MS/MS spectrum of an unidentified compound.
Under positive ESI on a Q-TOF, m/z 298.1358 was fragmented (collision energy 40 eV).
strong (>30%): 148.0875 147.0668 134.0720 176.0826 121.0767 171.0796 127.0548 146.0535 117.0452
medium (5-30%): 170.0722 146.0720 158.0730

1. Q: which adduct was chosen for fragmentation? [M+H]+
2. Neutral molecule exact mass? 297.1277
3. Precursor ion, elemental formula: C17H17FN3O+
4. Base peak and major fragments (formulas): 176.0826 C9H10N3O+, 148.0875 C8H10N3+, 147.0668 C9H9NO+, 146.0535 C10H7F+, 117.0452 C7H5N2+
5. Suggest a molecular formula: C17H16FN3O
6. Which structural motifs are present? alcohol; aniline nitrogen; nitrile; benzene ring; pyridine; pyrrolidine; aryl fluoride
7. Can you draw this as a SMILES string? c1(C#N)c(C)ccnc1N1CC(O)CC1c1cccc(F)c1
